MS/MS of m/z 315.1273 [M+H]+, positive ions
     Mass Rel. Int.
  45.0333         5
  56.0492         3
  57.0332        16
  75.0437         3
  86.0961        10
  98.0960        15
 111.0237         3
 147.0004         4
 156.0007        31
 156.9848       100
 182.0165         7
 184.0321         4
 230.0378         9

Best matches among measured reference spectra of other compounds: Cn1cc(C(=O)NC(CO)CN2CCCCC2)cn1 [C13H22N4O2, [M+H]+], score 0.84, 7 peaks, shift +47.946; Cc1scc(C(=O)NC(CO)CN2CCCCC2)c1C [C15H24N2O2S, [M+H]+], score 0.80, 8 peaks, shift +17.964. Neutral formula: C15H20ClFN2O2. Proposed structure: O=C(NC(CO)CN1CCCCC1)c1cc(F)cc(Cl)c1. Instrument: Orbitrap ID-X. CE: NCE 60.
